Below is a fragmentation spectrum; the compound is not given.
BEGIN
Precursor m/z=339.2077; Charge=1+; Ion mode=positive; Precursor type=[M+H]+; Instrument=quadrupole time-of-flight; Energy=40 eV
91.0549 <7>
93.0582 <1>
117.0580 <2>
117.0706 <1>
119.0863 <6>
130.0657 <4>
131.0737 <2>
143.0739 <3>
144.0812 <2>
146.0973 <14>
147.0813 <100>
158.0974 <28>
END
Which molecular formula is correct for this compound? C21H26N2O2
Please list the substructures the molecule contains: amide, alcohol, benzene ring, pyridine, piperidine
Identify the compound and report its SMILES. CC(C)c1ccc(C(=O)N2CCC(O)(Cc3ccccn3)CC2)cc1
Substance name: 1-[4-(propan-2-yl)benzoyl]-4-[(pyridin-2-yl)methyl]piperidin-4-ol
